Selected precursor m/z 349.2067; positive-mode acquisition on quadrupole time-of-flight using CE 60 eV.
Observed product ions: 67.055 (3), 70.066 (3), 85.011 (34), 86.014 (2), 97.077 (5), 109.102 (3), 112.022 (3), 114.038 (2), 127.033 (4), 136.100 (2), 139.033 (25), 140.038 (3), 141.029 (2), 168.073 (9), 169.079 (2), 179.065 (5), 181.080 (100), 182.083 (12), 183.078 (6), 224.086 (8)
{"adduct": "[M+H]+", "formula": "C18H28N4OS", "groups": "aniline nitrogen, urea, pyrrolidine, thiazole", "smiles": "O=C(NCCc1csc(N2CCCC2)n1)N1CCC2CCCCC21"}
